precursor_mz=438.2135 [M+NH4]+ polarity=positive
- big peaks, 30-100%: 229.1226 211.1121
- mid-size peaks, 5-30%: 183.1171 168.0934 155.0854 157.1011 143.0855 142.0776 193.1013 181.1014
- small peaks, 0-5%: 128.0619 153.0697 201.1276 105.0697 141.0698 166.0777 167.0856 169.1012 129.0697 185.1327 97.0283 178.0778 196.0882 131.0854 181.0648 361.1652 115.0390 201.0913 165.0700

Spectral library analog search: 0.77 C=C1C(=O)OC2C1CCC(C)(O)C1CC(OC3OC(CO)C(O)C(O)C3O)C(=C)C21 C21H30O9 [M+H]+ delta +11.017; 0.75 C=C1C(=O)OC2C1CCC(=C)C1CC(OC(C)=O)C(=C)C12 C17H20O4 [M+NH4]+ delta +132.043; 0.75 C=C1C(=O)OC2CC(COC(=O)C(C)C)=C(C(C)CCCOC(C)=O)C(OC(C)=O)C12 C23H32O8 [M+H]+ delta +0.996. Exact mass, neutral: 420.1784. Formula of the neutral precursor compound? C22H28O8. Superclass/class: Prenol lipids. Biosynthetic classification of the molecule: Terpenoids > Sesquiterpenoids. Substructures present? ester, lactone, alcohol. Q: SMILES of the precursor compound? C=C1C(=O)OC2C=C(C)C(OC(C)=O)CC=C(C)CC(OC(=O)C(=CCO)CO)C12. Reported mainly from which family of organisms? Asteraceae. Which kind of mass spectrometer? Orbitrap ID-X. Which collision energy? merged NCE 15/20/60.
